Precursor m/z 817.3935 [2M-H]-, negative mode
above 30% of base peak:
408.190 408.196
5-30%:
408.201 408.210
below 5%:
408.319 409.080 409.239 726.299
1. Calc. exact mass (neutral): 409.2002
2. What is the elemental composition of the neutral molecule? C23H27N3O4
3. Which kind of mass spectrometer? Bruker timsTOF Pro 2
4. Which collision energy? 20 eV
5. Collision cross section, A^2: 281.8
